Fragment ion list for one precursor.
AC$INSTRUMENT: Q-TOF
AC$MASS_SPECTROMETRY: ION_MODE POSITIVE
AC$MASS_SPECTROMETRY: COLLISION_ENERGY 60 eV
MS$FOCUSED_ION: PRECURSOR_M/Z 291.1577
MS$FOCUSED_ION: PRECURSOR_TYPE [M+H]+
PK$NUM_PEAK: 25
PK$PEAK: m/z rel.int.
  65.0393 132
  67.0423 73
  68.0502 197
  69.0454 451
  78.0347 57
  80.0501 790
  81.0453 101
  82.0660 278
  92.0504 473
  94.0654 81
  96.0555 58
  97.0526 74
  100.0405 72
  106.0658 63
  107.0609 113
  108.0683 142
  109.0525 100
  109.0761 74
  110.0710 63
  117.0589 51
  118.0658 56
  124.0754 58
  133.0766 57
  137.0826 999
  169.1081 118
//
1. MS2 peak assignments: 137.0826 C6H9N4+; 92.0504 C6H6N+; 82.0660 C5H8N+; 80.0501 C5H6N+; 69.0454 C3H5N2+
2. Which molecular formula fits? C13H18N6O2
3. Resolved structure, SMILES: C1C(c2c[nH]nn2)C(OC)CN1C(=O)CCn1cccn1
